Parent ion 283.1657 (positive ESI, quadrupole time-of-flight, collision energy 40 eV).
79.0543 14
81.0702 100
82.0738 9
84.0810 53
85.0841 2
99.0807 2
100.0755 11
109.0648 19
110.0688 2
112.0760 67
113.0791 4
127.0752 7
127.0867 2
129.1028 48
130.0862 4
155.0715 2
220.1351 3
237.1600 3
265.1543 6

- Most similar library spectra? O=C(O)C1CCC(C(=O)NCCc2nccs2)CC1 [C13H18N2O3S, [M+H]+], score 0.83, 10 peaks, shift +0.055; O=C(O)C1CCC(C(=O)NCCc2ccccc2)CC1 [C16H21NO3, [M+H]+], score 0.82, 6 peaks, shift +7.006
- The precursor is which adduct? [M+H]+
- Proposed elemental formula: C14H22N2O4
- Elemental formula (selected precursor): C14H23N2O4+
- Canonical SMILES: NC(=O)C1CCCN(C(=O)C2CCCC(C(=O)O)C2)C1
